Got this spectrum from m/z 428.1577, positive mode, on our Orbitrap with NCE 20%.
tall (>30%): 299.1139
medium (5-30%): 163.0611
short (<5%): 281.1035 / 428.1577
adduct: [M+H]+
formula: C20H21N5O6
fragments: 281.1035 C15H13N4O2+, 163.0611 C7H7N4O+
smiles: NC1=NC(=O)C2C(CCc3ccc(C(=O)NC(CCC(=O)O)C(=O)O)cc3)=CN=C2N1
name: Pemetrexed (disodium hemipenta
